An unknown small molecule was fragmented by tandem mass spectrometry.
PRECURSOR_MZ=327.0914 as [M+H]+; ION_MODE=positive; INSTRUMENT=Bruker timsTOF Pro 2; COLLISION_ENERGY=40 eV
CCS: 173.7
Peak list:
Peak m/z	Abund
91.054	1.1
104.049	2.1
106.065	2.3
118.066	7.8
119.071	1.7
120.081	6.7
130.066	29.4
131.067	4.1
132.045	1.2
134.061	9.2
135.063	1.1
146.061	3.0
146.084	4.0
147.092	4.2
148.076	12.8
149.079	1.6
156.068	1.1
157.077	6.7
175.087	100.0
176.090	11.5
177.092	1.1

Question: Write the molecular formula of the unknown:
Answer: C16H14N4O2S
Question: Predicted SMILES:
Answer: O=C1NCCN(Cc2nc(-c3cccs3)no2)c2ccccc21
Question: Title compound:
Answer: 1-{[3-(thiophen-2-yl)-1,2,4-oxadiazol-5-yl]methyl}-2,3,4,5-tetrahydro-1H-1,4-benzodiazepin-5-one
